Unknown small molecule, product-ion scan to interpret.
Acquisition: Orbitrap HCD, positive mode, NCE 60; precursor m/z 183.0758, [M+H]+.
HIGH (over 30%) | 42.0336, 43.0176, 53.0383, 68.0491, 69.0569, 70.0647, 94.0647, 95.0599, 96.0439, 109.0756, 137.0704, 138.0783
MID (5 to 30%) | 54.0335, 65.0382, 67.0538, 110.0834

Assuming [M+H]+, what neutral mass results? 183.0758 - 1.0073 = 182.0685 Da.
A 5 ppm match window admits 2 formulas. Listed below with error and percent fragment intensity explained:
C6H12F2N2S -2.2 ppm, 46%
C8H10N2O3 -3.4 ppm, 100%
Annotation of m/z 137.0704 as C7H9N2O+ requires C8H10N2O3; C6H12F2N2S cannot supply it.
Best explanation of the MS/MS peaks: C8H10N2O3 (-3.4 ppm, RDBE 5).
Annotated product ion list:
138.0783 C7H10N2O+, loss of CHO2
137.0704 C7H9N2O+, loss of formic acid (or H2O + CO) (CH2O2)
110.0834 C6H10N2+, loss of C2HO3
109.0756 C6H9N2+, loss of C2H2O3
95.0599 C5H7N2+, loss of C3H4O3
43.0176 C2H3O+, loss of C6H8N2O2
Fragmentation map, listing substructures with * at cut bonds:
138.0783 *Cc1c(C)nc(=O)[nH]c1C
137.0704 *Cc1c(C)nc(=O)[nH]c1C
Structure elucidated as Cc1nc(=O)[nH]c(C)c1CC(=O)O; its formula is C8H10N2O3.
